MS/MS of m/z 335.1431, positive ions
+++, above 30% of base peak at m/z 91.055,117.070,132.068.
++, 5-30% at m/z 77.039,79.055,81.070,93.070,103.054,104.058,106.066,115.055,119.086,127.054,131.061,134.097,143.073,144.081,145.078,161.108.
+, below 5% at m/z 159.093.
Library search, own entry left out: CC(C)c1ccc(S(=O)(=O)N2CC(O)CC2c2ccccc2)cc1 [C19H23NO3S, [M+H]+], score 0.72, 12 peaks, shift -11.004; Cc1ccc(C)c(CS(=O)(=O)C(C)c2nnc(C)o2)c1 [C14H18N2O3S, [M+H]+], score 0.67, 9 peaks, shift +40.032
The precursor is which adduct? [M+H]+
What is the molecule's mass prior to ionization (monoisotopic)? 334.1351
Which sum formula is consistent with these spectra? C17H22N2O3S
Determine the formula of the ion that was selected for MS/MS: C17H23N2O3S+
Main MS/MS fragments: 132.068 C8H8N2+; 119.086 C9H11+; 117.070 C9H9+; 103.054 C8H7+; 91.055 C7H7+; 81.070 C6H9+; 79.055 C6H7+; 77.039 C6H5+
Are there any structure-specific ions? 91.055 = benzyl/tropylium; 77.039 = phenyl
Contained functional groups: sulfone, benzene ring
Tentative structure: CCc1ccccc1Cc1noc(CC2CCCS(=O)(=O)C2)n1
Instrument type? Bruker timsTOF Pro 2
Energy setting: 60 eV
Collision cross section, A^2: 172.1
